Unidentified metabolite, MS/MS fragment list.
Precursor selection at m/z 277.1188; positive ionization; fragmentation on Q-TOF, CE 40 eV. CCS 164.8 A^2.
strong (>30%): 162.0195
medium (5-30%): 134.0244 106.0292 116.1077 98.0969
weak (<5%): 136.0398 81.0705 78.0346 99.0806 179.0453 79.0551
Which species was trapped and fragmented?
[M+H]+
Molecular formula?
C14H16N2O4
Please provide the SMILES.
O=c1[nH]c2cc(C(=O)NC3CCOC3(C)C)ccc2o1
